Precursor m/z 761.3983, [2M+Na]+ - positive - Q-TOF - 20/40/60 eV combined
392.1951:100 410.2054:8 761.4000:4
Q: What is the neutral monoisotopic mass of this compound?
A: 369.2052
Q: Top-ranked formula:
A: C21H27N3O3
Q: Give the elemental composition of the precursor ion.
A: C42H54N6NaO6+
Q: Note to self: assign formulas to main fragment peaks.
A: 392.1951 C21H27N3NaO3+
